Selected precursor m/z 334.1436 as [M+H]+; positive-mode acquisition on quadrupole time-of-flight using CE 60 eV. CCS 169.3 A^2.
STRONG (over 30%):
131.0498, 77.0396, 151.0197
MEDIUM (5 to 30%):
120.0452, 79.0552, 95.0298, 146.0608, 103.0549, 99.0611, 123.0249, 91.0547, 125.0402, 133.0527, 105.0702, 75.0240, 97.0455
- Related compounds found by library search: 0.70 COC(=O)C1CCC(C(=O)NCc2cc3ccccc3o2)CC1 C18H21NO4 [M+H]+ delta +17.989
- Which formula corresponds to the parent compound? C16H19F4NO2
- Main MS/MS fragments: 151.0197 C8H4FO2+, 99.0611 C6H8F+, 91.0547 C7H7+
- Report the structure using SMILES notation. CCOc1ccccc1C(F)(F)C(=O)NCC1CCC(F)(F)C1
